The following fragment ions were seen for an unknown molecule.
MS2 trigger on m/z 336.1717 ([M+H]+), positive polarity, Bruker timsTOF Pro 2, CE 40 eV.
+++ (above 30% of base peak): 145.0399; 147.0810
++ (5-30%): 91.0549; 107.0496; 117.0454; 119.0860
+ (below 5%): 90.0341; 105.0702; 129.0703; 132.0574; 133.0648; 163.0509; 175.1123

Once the [M+H]+ adduct is accounted for, M = 336.1717 - 1.0073 = 335.1644 Da.
Of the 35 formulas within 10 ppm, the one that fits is C20H21N3O2 (+3.1 ppm, RDBE 12).
Interpretation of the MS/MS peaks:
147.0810 C10H11O+, loss of C10H11N3O
145.0399 C8H5N2O+, loss of C12H17NO
119.0860 C9H11+, loss of C11H11N3O2
117.0454 C7H5N2+, loss of C13H17NO2
107.0496 C7H7O+, loss of C13H15N3O
Result: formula C20H21N3O2, SMILES CCOc1ccc(C2CCCN2C(=O)c2cn3ccccc3n2)cc1
Caveat: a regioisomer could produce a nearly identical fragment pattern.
